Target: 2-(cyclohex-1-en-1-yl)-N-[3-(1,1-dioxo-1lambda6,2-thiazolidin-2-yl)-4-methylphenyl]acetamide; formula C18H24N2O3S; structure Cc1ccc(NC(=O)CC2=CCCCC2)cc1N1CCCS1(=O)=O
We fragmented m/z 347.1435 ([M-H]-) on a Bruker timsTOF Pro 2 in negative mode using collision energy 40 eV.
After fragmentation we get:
255.151; 100 C16H19N2O- / 133.077; 12 C8H9N2- / 159.057; 7 C9H7N2O- / 121.066; 5 C8H9O- / 187.086; 5 C11H11N2O- / 147.056; 5 C8H7N2O- / 161.107; 4 C10H13N2- / 347.148; 3 /
157.039; 2
